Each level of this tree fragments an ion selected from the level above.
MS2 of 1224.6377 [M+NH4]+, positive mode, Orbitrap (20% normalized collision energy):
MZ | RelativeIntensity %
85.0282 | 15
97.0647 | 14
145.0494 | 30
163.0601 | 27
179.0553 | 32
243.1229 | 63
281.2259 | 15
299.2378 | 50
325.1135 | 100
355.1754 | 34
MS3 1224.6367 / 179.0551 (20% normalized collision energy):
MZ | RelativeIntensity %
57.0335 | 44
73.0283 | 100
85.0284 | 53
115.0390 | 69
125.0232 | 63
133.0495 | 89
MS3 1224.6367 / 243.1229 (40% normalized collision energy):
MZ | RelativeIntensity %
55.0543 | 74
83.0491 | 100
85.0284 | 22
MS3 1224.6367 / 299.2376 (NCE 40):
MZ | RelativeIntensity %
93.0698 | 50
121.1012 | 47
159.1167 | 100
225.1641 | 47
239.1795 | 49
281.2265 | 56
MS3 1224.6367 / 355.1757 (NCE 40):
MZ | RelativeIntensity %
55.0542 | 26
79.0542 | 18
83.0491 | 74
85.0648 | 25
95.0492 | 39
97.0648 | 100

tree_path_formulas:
C58H98NO26+, minus C52H87NO20 gives C6H11O6+
C58H98NO26+, minus C46H79NO21 gives C12H19O5+
C58H98NO26+, minus C40H71NO19 gives C18H27O7+
1. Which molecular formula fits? C58H94O26
2. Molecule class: Steroids and steroid derivatives / Steroidal glycosides
3. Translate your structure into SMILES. CC=C(C)C(=O)OC1C(C)OC(OC2C(C)OC(OC3CCC4(C)C(=CCC5C4CCC4(C)C(C(C)OC6OC(COC7OC(COC8OC(CO)C(O)C(O)C8O)C(O)C(O)C7O)C(O)C(O)C6O)CCC54O)C3)CC2OC)C(O)C1OC
4. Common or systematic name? Hoodigoside L
5. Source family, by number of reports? Apocynaceae
